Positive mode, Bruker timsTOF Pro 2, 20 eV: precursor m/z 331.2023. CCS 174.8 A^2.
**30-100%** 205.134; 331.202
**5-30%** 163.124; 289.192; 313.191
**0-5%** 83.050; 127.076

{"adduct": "[M+H]+", "candidate_formulas": "C16H27FN2O4 (-1.4 ppm), C10H28FN6O3P (+1.7 ppm), C19H26N2O3 (+2.1 ppm), C17H28F2N2S (+2.7 ppm); 25 CHNOPSFCl formulas within 10 ppm", "formula": "C19H26N2O3", "fragments": "313.191 C19H25N2O2+, 289.192 C17H25N2O2+, 205.134 C12H17N2O+, 163.124 C10H15N2+, 83.050 C5H7O+", "groups": "amide, benzene ring", "smiles": "O1CCC(CC(=O)N2CC(C)CN(C(C)=O)c3ccccc32)CC1"}
